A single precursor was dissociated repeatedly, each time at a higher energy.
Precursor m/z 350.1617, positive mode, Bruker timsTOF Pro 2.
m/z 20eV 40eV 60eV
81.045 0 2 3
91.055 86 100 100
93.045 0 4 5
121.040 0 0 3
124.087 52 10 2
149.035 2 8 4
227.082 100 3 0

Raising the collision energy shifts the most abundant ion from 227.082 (C13H11N2O2+) to 91.055 (C7H7+).
Question: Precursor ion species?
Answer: [M+H]+
Question: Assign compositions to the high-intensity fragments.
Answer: 227.082 C13H11N2O2+; 124.087 C6H10N3+; 91.055 C7H7+
Question: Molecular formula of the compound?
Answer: C19H19N5O2
Question: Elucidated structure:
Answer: CN(Cc1cnccn1)C(=O)Nc1ccnc(OCc2ccccc2)c1
